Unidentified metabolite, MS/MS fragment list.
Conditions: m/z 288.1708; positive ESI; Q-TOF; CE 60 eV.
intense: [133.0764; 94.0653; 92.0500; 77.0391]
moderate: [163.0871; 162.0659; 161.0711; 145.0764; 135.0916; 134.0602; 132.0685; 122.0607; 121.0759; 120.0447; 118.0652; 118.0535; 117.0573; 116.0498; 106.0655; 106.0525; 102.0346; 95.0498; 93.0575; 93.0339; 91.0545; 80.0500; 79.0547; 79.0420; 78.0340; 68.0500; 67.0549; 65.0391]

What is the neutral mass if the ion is [M+H]+? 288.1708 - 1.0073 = 287.1635 Da.
There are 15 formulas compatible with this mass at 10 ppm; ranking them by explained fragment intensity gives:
C16H21N3O2 +0.5 ppm, 100%
C9H18FN9O +5.9 ppm, 90%
C12H17N9 +9.9 ppm, 89%
C11H22ClN7 +3.5 ppm, 80%
C16H21N3O2 (+0.5 ppm, RDBE 8) gives the best fit to the product ions.
Annotated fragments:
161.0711 C9H9N2O+, loss of C7H13NO
133.0764 C8H9N2+, loss of C8H13NO2
122.0607 C7H8NO+, loss of C9H14N2O
94.0653 C6H8N+, loss of C10H14N2O2
93.0575 C6H7N+, loss of C10H15N2O2
92.0500 C6H6N+, loss of C10H16N2O2
77.0391 C6H5+, loss of C10H17N3O2
Suggested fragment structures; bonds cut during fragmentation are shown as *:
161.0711 *C(=O)c1cnc(C)nc1C1CC1
133.0764 *c1cnc(C)nc1C1CC1
Answer: 3-cyclopropyl-1-(4-cyclopropyl-2-methylpyrimidine-5-carbonyl)pyrrolidin-3-ol; C16H21N3O2; Cc1ncc(C(=O)N2CCC(O)(C3CC3)C2)c(C2CC2)n1
